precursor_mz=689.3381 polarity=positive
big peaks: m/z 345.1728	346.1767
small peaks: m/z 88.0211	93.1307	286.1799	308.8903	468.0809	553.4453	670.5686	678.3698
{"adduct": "[2M+H]+", "formula": "C18H21FN4O2", "groups": "amide, benzene ring, aryl fluoride", "smiles": "O=C(Cc1cccc(F)c1)N1CCCN(c2nc(C3CC3)no2)CC1", "instrument": "Bruker timsTOF Pro 2", "collision_energy": "20 eV", "ccs": "234.5"}
